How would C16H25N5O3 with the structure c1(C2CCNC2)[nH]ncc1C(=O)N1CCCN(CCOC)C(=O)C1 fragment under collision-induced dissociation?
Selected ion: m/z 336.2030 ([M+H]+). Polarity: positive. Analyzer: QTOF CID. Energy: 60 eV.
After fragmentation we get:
92.050:52[C6H6N+] 107.061:29[C6H7N2+] 117.046:20[C7H5N2+] 119.061:100[C7H7N2+] 135.056:49[C7H7N2O+] 146.072:55[C8H8N3+] 147.058:56 164.083:31[C8H10N3O+]
CCS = 174.3
